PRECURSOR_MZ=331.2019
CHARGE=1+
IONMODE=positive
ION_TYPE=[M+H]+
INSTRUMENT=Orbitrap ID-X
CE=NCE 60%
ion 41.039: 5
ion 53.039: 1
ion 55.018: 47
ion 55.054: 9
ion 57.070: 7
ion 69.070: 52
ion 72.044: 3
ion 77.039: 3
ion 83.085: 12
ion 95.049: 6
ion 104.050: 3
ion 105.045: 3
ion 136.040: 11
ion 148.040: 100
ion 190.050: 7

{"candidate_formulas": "C19H26N2O3 (+0.9 ppm), C17H28F2N2S (+1.5 ppm), C14H27ClN6O (+3.4 ppm), C13H27N6O2P (+4.0 ppm), C9H27FN8O2S (-4.7 ppm); 16 CHNOPSFCl formulas within 5 ppm", "formula": "C19H26N2O3", "fragments": "190.050 C10H8NO3+, 148.040 C8H6NO2+, 136.040 C7H6NO2+, 83.085 C6H11+, 69.070 C5H9+, 57.070 C4H9+, 55.054 C4H7+, 55.018 C3H3O+", "diagnostic_ions": "77.039 = phenyl, 57.070 = butyl cation", "class": "Organoheterocyclic compounds > Benzoxazoles > Benzoxazolones", "smiles": "c1ccc2oc(=O)n(CCC(=O)NC3CC(C)CC(C)(C)C3)c2c1"}
